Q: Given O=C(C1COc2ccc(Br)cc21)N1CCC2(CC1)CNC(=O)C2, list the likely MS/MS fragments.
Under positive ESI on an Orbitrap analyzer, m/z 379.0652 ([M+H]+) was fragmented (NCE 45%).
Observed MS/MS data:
High (above 30% of base peak)	118.0414 [C8H6O+], 155.1180 [C8H15N2O+], 181.0975 [C9H13N2O2+], 196.9599 [C8H6BrO+]
Mid (5-30%)	69.0335 [C4H5O+], 84.0808 [C5H10N+], 96.0808 [C6H10N+], 113.0710, 119.0493 [C8H7O+], 138.0915 [C8H12NO+], 139.0868 [C7H11N2O+], 167.1182 [C9H15N2O+]
